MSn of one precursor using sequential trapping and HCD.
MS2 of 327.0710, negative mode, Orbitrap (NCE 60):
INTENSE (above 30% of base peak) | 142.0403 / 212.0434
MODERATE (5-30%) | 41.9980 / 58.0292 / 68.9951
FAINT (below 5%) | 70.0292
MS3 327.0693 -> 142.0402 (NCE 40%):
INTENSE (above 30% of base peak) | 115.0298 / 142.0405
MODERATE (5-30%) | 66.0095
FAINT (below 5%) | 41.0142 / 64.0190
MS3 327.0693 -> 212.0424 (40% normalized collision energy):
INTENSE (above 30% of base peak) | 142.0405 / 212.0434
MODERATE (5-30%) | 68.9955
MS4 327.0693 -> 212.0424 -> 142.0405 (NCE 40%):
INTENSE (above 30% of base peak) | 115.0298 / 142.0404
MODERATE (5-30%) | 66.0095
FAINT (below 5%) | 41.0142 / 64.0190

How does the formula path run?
C13H10F3N4O3- -(C5H6F3NO3)-> C8H4N3-
C13H10F3N4O3- -(C4H5NO3)-> C9H5F3N3- -(CHF3)-> C8H4N3-
- Which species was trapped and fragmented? [M-H]-
- State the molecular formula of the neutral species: C13H11F3N4O3
- Can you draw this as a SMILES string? NC(=O)CC(Nc1nc(C(F)(F)F)nc2ccccc12)C(=O)O
